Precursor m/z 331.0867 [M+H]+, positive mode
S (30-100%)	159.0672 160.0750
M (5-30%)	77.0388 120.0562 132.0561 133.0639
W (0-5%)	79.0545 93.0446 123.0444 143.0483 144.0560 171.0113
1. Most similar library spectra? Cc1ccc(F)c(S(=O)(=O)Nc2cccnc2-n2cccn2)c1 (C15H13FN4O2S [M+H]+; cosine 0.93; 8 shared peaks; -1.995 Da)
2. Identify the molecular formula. C15H14N4O3S
3. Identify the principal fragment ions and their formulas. 159.0672 C8H7N4+; 77.0388 C6H5+
4. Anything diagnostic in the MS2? 77.0388 = phenyl
5. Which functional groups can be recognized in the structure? methoxy; sulfonamide; benzene ring; pyridine; pyrazole
6. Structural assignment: COc1ccccc1S(=O)(=O)Nc1cccnc1-n1cccn1
7. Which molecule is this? 2-methoxy-N-[2-(1H-pyrazol-1-yl)pyridin-3-yl]benzene-1-sulfonamide
8. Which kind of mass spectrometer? Bruker timsTOF Pro 2
9. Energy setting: 40 eV
10. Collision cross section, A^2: 166.7
